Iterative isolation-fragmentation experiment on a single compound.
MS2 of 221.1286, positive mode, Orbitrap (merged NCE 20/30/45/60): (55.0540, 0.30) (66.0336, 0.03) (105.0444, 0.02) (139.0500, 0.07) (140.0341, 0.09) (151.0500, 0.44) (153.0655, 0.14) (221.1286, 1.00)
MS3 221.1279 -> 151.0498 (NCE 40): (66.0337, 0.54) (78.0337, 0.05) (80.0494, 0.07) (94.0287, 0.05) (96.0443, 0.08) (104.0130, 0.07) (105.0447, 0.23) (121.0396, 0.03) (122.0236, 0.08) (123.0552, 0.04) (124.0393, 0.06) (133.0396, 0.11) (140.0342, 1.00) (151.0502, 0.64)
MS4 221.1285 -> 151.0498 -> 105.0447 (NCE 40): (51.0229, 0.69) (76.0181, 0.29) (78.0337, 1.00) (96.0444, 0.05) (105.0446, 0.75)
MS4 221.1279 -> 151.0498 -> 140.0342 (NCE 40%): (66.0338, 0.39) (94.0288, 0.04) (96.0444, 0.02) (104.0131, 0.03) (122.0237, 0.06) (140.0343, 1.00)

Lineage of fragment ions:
C12H17N2O2+ -(C5H10)-> C7H7N2O2+ -(CH2O2)-> C6H5N2+
{"adduct": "[M+H]+", "formula": "C12H16N2O2", "smiles": "C(=O)(O)c1ccnc(N2CCCC2CC)c1"}
